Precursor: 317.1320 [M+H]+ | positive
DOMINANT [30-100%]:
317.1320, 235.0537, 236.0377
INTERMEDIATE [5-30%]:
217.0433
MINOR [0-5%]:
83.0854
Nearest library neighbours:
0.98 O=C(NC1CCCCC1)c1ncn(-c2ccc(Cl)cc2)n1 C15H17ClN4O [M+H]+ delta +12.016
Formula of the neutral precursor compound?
C17H20N2O2S
Proposed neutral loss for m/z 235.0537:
C6H10
Top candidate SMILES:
COc1ccccc1-c1nc(C(=O)NC2CCCCC2)cs1
Instrument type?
Orbitrap ID-X
Collision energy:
NCE 20
